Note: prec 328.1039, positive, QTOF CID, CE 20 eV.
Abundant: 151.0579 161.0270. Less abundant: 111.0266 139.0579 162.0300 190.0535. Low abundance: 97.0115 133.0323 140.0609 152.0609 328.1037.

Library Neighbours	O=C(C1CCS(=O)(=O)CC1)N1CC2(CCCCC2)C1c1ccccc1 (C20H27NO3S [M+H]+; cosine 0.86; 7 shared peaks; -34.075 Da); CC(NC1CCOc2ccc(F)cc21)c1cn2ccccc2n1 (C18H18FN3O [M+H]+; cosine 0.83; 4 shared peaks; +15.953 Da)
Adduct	[M+H]+
Neutral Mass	327.0963
Formula	C15H21NO3S2
Groups	amide, sulfone, thiophene
Smiles	CC1(C)CN(C(=O)CC2CCS(=O)(=O)C2)C1c1cccs1
